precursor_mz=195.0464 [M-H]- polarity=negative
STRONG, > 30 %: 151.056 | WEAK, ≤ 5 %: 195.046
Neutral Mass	196.0536
Formula	C10H9FO3
Neutral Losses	CO2 (carbon dioxide) to 151.056
Smiles	O=C(O)C1COc2ccc(F)cc2C1
Instrument	Orbitrap ID-X
Collision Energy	20% (normalized)
